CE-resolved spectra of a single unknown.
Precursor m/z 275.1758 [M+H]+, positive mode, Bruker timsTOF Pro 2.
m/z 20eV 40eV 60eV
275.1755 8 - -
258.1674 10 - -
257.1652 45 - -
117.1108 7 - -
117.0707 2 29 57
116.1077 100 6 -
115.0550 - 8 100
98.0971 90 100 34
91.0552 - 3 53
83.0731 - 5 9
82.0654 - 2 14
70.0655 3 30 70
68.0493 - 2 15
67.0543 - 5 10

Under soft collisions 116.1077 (C6H14NO+) leads; under hard collisions 115.0550 (C9H7+) leads.
Label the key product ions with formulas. 257.1652 C16H21N2O+, 117.0707 C9H9+, 116.1077 C6H14NO+, 115.0550 C9H7+, 98.0971 C6H12N+, 91.0552 C7H7+, 82.0654 C5H8N+, 70.0655 C4H8N+. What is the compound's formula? C16H22N2O2. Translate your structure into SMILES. CN(CC1(O)CCC1)C(=O)NC1Cc2ccccc2C1. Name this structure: 1-(2,3-dihydro-1H-inden-2-yl)-3-[(1-hydroxycyclobutyl)methyl]-3-methylurea.
